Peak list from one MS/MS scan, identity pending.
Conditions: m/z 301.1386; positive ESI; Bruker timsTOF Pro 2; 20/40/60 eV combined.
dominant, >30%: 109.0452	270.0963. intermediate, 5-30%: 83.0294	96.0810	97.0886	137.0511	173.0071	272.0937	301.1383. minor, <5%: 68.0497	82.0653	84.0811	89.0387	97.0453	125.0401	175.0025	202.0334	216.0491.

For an [M+H]+ ion, the uncharged species has mass 301.1386 - 1.0073 = 300.1313 Da.
Elemental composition C14H21FN2O2S (+1.8 ppm, RDBE 5), picked from 36 formulas within 10 ppm.
Candidate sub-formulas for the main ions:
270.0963 C13H17FNO2S+, loss of methylamine (CH5N)
173.0071 C7H6FO2S+, loss of C7H16N2
109.0452 C7H6F+, loss of C7H16N2O2S; fluorobenzyl
97.0886 C6H11N+, loss of C8H11FNO2S
96.0810 C6H10N+, loss of C8H12FNO2S
84.0811 C5H10N+, loss of C9H12FNO2S; tetrahydropyridinium (piperidine type)
82.0653 C5H8N+, loss of C9H14FNO2S
Annotation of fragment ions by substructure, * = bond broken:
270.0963 *CC1CCN(S(=O)(=O)c2cc(C)ccc2F)CC1
173.0071 *S(=O)(=O)c1cc(C)ccc1F
109.0452 *c1cc(C)ccc1F
97.0886 *CC1CCN(*)CC1
The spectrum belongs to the C14H21FN2O2S compound Cc1ccc(F)c(S(=O)(=O)N2CCC(CNC)CC2)c1.
